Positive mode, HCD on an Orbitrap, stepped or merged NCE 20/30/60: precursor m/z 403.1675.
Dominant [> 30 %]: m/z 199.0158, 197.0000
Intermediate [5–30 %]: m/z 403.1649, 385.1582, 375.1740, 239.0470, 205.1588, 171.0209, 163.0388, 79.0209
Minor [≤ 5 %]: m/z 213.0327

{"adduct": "[M+H]+", "candidate_formulas": "C23H27ClO4 (+1.1 ppm), C12H25F2N6O5P (+2.5 ppm), C10H22F3N10O2P (-3.6 ppm), C17H36ClO2PS2 (+4.8 ppm); 69 CHNOPSFCl formulas within 5 ppm", "formula": "C23H27ClO4", "fragments": "385.1582 C23H26ClO3+, 375.1740 C22H28ClO3+, 199.0158 C9H8ClO3+, 197.0000 C9H6ClO3+, 163.0388 C9H7O3+", "class": "Carbonyl compounds", "name": "Ilicicolin E", "smiles": "CC(C=CC1(C)C(C)C=CC(=O)C1C)=CCc1c(O)c(Cl)c(C)c(C=O)c1O", "reported_from": "Neonectria ditissima"}
